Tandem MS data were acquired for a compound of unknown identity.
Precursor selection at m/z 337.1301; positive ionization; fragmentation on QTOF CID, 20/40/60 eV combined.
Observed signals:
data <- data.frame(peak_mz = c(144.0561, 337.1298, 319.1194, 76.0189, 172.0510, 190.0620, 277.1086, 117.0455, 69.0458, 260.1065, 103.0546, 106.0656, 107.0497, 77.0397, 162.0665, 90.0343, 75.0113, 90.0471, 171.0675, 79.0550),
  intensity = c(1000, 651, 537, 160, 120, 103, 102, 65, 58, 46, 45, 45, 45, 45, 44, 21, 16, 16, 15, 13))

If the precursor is [M+H]+, then M = 337.1301 - 1.0073 = 336.1228 Da.
68 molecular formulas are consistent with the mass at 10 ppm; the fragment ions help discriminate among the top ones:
C15H17FN4O4 -1.7 ppm, 100%
C18H16N4O3 +1.7 ppm, 100%
C12H17N8O2P +4.8 ppm, 100%
Tie-break: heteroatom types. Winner C18H16N4O3 (+1.7 ppm, RDBE 13); runner-up C15H17FN4O4 needs more element kinds.
Observed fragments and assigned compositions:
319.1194 C18H15N4O2+, loss of water (H2O)
277.1086 C16H13N4O+, loss of acetic acid (C2H4O2)
172.0510 C9H6N3O+, loss of C9H11NO2
144.0561 C8H6N3+, loss of C10H11NO3
106.0656 C7H8N+, loss of C11H9N3O3
103.0546 C8H7+, loss of C10H10N4O3
77.0397 C6H5+, loss of C12H12N4O3; phenyl
76.0189 C5H2N+, loss of C13H15N3O3
69.0458 C3H5N2+, loss of C15H12N2O3
Bond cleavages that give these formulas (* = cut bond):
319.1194 *C(=O)CCc1ccc(NC(=O)c2cc(-n3cccn3)ccn2)cc1
277.1086 *Cc1ccc(NC(=O)c2cc(-n3cccn3)ccn2)cc1
172.0510 *C(=O)c1cc(-n2cccn2)ccn1
144.0561 *c1cc(-n2cccn2)ccn1
We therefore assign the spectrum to O=C(O)CCc1ccc(NC(=O)c2cc(-n3cccn3)ccn2)cc1, a compound of formula C18H16N4O3.
